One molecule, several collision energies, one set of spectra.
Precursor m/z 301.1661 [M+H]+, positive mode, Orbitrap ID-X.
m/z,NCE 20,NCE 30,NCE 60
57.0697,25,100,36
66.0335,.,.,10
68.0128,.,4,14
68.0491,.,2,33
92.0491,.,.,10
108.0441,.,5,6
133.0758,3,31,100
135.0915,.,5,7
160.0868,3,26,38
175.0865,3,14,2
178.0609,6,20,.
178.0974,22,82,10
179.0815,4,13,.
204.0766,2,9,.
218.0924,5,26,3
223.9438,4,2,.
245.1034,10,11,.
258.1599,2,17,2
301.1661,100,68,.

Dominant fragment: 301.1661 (C16H21N4O2+) at low energy, 133.0758 (C8H9N2+) at high energy.
Fragments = 245.1034 C12H13N4O2+; 178.0974 C9H12N3O+; 160.0868 C9H10N3+; 133.0758 C8H9N2+; 68.0128 C3H2NO+; 57.0697 C4H9+
Formula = C16H20N4O2
Smiles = Cc1cc(C(=O)Nc2cc(C(C)(C)C)no2)nc(C2CC2)n1
